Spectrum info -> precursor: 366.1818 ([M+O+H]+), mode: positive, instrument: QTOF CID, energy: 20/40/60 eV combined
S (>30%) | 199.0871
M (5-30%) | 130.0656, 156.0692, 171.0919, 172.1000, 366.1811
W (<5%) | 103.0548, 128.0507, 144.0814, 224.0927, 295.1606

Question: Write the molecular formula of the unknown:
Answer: C21H23N3O2
Question: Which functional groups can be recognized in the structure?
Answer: amide, benzene ring, pyrrolidine, furan, pyrazole
Question: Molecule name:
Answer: 3,5-dimethyl-1-{4-[2-(5-methylfuran-2-yl)pyrrolidine-1-carbonyl]phenyl}-1H-pyrazole
Question: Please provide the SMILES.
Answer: Cc1cc(C)n(-c2ccc(C(=O)N3CCCC3c3ccc(C)o3)cc2)n1
